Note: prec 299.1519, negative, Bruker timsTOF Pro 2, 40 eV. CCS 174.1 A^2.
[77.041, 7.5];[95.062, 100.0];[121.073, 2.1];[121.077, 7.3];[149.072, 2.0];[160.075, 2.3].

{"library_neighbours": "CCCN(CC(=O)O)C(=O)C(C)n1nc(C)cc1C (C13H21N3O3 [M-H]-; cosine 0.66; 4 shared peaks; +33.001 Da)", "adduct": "[M-H]-", "formula": "C16H20N4O2", "fragments": "121.077 C7H9N2-, 95.062 C5H7N2-, 77.041 C6H5-", "groups": "amide, benzene ring, pyrazole", "smiles": "Cc1cc(C)n(C(C)C(=O)NC(C(N)=O)c2ccccc2)n1"}
